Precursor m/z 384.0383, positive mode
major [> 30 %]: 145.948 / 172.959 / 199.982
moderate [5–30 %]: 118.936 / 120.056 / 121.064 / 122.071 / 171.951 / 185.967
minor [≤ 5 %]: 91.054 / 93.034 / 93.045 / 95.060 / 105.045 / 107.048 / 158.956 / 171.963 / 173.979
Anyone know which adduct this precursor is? [M+H]+
Which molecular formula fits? C15H18BrN3O2S
Note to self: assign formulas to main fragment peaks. 199.982 C6H7BrN3+, 185.967 C5H5BrN3+, 171.951 C4H3BrN3+, 145.948 C3H3BrN2+, 120.056 C6H6N3+
What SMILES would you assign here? CC(C)c1ccc(S(=O)(=O)N2CCCn3ncc(Br)c32)cc1
Which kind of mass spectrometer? Bruker timsTOF Pro 2
Energy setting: 60 eV
CCS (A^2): 180.3
